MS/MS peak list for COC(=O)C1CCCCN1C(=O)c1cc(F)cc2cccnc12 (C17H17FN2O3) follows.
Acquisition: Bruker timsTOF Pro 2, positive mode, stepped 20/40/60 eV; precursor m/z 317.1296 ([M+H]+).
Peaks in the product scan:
| m/z | rel. int. | ion |
|---|---|---|
| 126.034 | 10 | C9H4N+ |
| 146.041 | 48 | C9H5FN+ |
| 154.041 | 4 |  |
| 174.036 | 100 | C10H5FNO+ |
| 257.110 | 48 | C15H14FN2O+ |
| 285.104 | 15 | C16H14FN2O2+ |
| 317.130 | 16 | C17H18FN2O3+ |
